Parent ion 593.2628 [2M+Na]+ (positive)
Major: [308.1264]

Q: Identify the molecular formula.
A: C17H19NO3
Q: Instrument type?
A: Bruker timsTOF Pro 2
Q: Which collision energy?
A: 20 eV
Q: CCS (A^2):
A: 233.6
